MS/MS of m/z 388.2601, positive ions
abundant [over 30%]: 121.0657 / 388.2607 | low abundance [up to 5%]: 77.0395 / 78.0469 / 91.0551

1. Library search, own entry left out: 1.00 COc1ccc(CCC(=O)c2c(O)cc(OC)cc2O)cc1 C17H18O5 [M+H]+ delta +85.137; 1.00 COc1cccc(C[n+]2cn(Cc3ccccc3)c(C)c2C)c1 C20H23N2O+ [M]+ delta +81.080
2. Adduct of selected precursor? [M+H]+
3. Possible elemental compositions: C22H33N3O3 (+1.6 ppm), C18H37F3NO2P (+3.7 ppm), C17H33F4N3O2 (+5.0 ppm), C18H29N9O (+8.6 ppm); 31 CHNOPSFCl formulas within 10 ppm
4. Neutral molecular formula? C22H33N3O3
5. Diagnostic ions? 121.0657 = methoxybenzyl; 91.0551 = benzyl/tropylium; 77.0395 = phenyl
6. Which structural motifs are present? amide, methoxy, tertiary amine, benzene ring, pyrrolidine
7. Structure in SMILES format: CCCC(=O)N1CCCC1C(=O)N1CCCN(Cc2ccc(OC)cc2)CC1
8. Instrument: Bruker timsTOF Pro 2
9. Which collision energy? 20/40/60 eV combined
10. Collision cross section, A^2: 192.8
